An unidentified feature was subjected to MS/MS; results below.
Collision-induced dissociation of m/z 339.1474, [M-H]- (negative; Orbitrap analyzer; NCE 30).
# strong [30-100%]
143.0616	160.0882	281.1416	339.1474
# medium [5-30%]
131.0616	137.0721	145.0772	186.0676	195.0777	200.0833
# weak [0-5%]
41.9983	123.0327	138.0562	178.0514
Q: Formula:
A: C18H20N4O3
Q: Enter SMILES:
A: COc1cn(CC(=O)NCCc2nc3ccccc3[nH]2)c(C)cc1=O
Q: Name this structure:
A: EiM08-43218
